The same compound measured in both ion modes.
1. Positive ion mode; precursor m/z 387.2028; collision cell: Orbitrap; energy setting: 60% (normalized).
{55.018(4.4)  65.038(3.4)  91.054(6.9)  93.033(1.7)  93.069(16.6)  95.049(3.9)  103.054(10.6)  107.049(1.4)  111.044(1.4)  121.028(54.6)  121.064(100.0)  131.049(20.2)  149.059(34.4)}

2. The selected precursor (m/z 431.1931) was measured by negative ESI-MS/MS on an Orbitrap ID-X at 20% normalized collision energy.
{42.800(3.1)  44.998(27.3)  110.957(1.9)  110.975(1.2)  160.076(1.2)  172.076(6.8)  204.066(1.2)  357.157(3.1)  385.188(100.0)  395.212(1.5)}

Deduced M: 386.1955 from 387.2028 as [M+H]+; 386.1949 from 431.1931 as [M+HCOO]-.
{"formula": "C20H26N4O4", "fragments": "from the [M+HCOO]- precursor, 385.188 C20H25N4O4-; 357.157 C18H21N4O4-; 172.076 C11H10NO-", "smiles": "C(=O)(Nc1cnn(CCOC)c1)C1CCCN1C(=O)c1ccccc1OCC"}
